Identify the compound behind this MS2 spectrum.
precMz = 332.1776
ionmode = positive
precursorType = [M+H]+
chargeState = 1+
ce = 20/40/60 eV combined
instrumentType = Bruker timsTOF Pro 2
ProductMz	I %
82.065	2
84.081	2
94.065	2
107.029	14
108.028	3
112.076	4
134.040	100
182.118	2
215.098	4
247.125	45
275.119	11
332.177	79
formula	C18H22FN3O2
smiles	N#Cc1cc(CN2CCC(C(O)C(=O)NC3CC3)CC2)ccc1F
name	2-{1-[(3-cyano-4-fluorophenyl)methyl]piperidin-4-yl}-N-cyclopropyl-2-hydroxyacetamide
